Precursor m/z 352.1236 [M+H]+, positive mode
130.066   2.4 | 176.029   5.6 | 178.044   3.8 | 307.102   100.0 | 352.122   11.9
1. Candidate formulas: C18H17N5OS (+2.7 ppm), C9H21Cl2F2N7O (+3.0 ppm), C12H25ClF2NO4P (-4.1 ppm); 78 CHNOPSFCl formulas within 10 ppm
2. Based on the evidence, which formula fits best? C18H17N5OS
3. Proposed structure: c1(-c2ncccn2)nc(CN2Cc3ccccc3CC2C(N)=O)cs1
4. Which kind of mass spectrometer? Bruker timsTOF Pro 2
5. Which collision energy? 20 eV
6. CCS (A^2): 254.3
